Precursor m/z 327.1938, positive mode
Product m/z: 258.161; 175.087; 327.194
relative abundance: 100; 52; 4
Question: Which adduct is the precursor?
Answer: [M+H]+
Question: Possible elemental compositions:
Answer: C14H31FN2OS2 (+1.0 ppm), C17H22N6O (+3.1 ppm), C19H28F2S (-4.5 ppm), C12H28FN4O3P (-5.5 ppm), C16H26N2O5 (+7.2 ppm); 32 CHNOPSFCl formulas within 10 ppm
Question: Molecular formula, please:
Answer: C17H22N6O
Question: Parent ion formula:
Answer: C17H23N6O+
Question: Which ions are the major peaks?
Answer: 258.161 C15H20N3O+; 175.087 C10H11N2O+
Question: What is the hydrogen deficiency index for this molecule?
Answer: 10
Question: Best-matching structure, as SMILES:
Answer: O=C(c1ccc(NCC2CC2)nc1)N1CCCC1Cn1ccnn1
Question: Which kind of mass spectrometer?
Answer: Bruker timsTOF Pro 2
Question: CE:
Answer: 20 eV
Question: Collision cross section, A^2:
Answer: 180.7
